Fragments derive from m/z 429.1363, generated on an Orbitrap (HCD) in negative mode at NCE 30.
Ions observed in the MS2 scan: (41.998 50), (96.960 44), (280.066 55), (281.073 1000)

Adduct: [M-H]-
Formula: C24H19FN4O3
Groups: amide, urea, benzene ring, aryl fluoride
Smiles: NC(=O)Nc1ccc(CNC(=O)c2ccccc2-c2ncc(-c3ccc(F)cc3)o2)cc1
